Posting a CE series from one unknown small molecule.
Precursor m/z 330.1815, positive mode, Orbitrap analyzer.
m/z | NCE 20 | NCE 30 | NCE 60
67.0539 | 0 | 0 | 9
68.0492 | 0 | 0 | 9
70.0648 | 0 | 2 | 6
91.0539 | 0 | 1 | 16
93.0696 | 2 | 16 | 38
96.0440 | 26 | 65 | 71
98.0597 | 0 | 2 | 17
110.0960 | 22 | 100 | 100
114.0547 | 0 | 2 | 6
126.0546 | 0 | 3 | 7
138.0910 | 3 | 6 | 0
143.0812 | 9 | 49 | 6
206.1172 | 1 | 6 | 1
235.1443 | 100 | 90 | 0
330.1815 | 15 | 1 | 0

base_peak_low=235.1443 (C13H19N2O2+); base_peak_high=110.0960 (C7H12N+)
1. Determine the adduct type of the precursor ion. [M+H]+
2. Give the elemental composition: C18H23N3O3
3. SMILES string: O=C1CCC(C(=O)N2C3CCC2CC(Oc2ccccn2)C3)CN1
